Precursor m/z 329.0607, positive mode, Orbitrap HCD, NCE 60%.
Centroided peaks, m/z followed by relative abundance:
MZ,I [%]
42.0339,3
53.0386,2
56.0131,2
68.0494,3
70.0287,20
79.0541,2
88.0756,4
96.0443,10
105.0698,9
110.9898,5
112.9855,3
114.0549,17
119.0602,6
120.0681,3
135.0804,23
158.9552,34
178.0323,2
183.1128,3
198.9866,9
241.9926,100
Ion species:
[M+H]+
Monoisotopic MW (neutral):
328.0535
PRECURSOR_FORMULA:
C12H18BrN4O2+
Fragmentation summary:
241.9926 C8H9BrN3O+; 158.9552 C4H4BrN2+; 70.0287 C3H4NO+
Peak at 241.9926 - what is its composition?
C8H9BrN3O+
Molecular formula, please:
C12H17BrN4O2
What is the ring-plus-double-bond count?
6
Proposed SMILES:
O=C(N1CCOCC1)N1CC(Cn2cc(Br)cn2)C1
